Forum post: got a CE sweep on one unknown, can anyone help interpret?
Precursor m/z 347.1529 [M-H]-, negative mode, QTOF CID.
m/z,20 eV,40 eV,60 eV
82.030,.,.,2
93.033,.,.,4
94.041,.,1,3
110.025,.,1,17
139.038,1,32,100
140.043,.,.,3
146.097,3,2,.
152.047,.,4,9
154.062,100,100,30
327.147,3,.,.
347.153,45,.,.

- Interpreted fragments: 154.062 C6H8N3O2-, 110.025 C5H4NO2-
- Neutral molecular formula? C17H21FN4O3
- Structure, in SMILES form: COC(=O)c1cc(NC(=O)NCC(C)(C)c2ccccc2F)n(C)n1
- What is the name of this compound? methyl 5-({[2-(2-fluorophenyl)-2-methylpropyl]carbamoyl}amino)-1-methyl-1H-pyrazole-3-carboxylate
